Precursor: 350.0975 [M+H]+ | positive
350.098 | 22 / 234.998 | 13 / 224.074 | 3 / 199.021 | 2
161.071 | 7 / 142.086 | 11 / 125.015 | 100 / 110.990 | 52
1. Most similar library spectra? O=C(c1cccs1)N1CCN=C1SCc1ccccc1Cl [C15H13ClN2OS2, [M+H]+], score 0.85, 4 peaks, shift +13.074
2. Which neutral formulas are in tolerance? C18H20ClNO2S (-0.3 ppm), C8H18ClF2N7O2S (+0.8 ppm), C15H21ClFNO3S (-3.6 ppm); 46 CHNOPSFCl formulas within 5 ppm
3. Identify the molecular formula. C18H20ClNO2S
4. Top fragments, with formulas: 224.074 C11H14NO2S+, 142.086 C7H12NO2+, 125.015 C7H6Cl+, 110.990 C5H3OS+
5. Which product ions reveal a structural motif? 125.015 = chlorobenzyl
6. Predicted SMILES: O=C(c1ccsc1)N1CCC(COCc2ccc(Cl)cc2)CC1
7. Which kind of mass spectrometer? Orbitrap ID-X
8. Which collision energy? NCE 20/30/60 merged
